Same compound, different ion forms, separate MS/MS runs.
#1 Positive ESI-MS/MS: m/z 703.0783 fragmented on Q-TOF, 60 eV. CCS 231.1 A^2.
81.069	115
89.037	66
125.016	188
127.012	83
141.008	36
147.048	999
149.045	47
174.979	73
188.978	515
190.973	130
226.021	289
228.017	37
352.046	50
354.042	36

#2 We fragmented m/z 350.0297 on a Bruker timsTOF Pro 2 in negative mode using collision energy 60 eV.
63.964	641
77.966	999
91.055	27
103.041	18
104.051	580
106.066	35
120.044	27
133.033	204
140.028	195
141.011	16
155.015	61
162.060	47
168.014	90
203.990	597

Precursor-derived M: 351.0355 from 703.0783 as [2M+H]+; 351.0370 from 350.0297 as [M-H]-.
Q: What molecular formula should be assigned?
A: C13H18ClNO4S2
Q: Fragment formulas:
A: from the [2M+H]+ precursor, 147.048 C6H11O2S+, 89.037 C7H5+, 81.069 C6H9+
Q: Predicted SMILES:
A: Cc1ccc(S(=O)(=O)NCC2CCCS(=O)(=O)C2)c(Cl)c1
Q: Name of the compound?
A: 2-chloro-N-[(1,1-dioxo-1lambda6-thian-3-yl)methyl]-4-methylbenzene-1-sulfonamide
